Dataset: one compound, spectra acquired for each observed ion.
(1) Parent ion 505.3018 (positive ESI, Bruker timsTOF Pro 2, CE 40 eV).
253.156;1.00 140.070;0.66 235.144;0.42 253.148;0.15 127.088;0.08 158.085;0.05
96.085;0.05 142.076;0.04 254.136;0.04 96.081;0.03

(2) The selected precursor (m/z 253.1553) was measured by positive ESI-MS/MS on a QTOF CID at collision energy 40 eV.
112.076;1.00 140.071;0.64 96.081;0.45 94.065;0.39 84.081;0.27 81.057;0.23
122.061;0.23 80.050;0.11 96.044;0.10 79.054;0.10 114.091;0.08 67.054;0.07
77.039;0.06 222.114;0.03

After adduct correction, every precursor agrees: 252.1473 from 505.3018 as [2M+H]+, 252.1480 from 253.1553 as [M+H]+.
Formula: C13H20N2O3
Fragments: from the [2M+H]+ precursor, 253.156 C13H21N2O3+; 235.144 C13H19N2O2+; 158.085 C10H10N2+; 140.070 C7H10NO2+; 127.088 C6H11N2O+
Smiles: CN1CCC(C(=O)N2CC(O)(C3CC3)C2)CC1=O
